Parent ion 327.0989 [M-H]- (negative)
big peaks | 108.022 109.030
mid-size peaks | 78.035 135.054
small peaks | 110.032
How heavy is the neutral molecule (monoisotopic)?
328.1059
Which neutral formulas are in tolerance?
C17H16N2O5 (+0.8 ppm), C8H18F5N4O2P (-7.9 ppm), C9H17FN4O8 (+9.6 ppm); 69 CHNOPSFCl formulas within 10 ppm
What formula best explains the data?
C17H16N2O5
Major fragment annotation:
109.030 C6H5O2-, 108.022 C6H4O2-, 78.035 C5H4N-
Substructure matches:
carboxylic acid, amide, benzene ring, pyridine
Identify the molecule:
5-{[(2,3-dihydro-1,4-benzodioxin-2-yl)methyl](methyl)carbamoyl}pyridine-2-carboxylic acid
Please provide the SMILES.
CN(CC1COc2ccccc2O1)C(=O)c1ccc(C(=O)O)nc1
Which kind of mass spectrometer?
Bruker timsTOF Pro 2
Which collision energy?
40 eV
CCS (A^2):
190.3
